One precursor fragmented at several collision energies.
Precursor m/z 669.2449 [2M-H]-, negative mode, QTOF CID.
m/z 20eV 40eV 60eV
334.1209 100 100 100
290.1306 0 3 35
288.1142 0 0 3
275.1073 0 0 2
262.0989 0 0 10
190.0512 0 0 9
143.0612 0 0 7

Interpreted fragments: 334.1209 C19H16N3O3-, 290.1306 C18H16N3O-. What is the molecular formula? C19H17N3O3. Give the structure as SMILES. OC(=O)CCc1ccc(NC(=O)c2ccc(-n3ccnc3)cc2)cc1.
